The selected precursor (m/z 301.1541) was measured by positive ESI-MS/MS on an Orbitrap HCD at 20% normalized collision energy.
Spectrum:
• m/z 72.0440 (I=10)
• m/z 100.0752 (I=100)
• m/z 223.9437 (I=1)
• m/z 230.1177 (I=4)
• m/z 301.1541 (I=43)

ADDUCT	[M+H]+
FRAGMENTS	100.0752 C5H10NO+; 72.0440 C3H6NO+
FORMULA	C17H20N2O3
RDBE	9
SMILES	CCN(CC)C(=O)Oc1cc(=O)n2c3c(cccc13)CCC2
